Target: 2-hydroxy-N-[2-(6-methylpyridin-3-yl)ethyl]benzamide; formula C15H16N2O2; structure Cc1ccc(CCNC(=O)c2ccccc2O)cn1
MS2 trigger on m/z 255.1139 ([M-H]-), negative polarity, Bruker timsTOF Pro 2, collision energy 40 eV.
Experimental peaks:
91.018 (23), 93.034 (53), 106.066 (12), 118.029 (100), 136.040 (35)
